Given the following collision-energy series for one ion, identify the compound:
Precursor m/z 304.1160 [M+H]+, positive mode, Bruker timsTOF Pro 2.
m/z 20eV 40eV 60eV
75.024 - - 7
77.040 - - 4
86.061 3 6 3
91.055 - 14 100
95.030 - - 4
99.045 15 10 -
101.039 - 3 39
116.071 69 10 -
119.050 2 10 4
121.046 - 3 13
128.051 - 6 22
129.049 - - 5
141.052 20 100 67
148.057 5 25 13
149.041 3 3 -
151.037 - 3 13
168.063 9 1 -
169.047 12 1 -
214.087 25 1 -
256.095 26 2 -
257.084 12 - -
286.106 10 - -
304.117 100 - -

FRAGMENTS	286.106 C14H15F3NO2+, 256.095 C13H13F3NO+, 116.071 C5H10NO2+, 99.045 C5H7O2+
FORMULA	C14H16F3NO3
SMILES	CC1(C(=O)NC(CO)c2ccccc2C(F)(F)F)COC1
